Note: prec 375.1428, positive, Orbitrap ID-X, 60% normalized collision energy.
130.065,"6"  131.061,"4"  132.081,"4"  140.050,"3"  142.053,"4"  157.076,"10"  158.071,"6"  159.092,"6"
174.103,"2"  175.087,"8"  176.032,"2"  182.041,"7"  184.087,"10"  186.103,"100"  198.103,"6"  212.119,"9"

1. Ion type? [M+H]+
2. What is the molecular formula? C19H17F3N4O
3. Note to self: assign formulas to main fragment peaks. 186.103 C11H12N3+; 184.087 C11H10N3+; 157.076 C10H9N2+
4. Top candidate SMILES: N#Cc1cc2c(nc1N1CC(Oc3ccnc(C(F)(F)F)c3)C1)CCCC2
